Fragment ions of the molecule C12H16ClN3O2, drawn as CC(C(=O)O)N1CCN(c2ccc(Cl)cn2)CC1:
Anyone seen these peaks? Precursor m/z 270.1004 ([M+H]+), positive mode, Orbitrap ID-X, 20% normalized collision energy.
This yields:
m/z 155.037 <100> [C7H8ClN2+], 270.100 <89> [C12H17ClN3O2+], 224.095 <26> [C11H15ClN3+], 181.053 <7> [C9H10ClN2+], 116.071 <6> [C5H10NO2+]
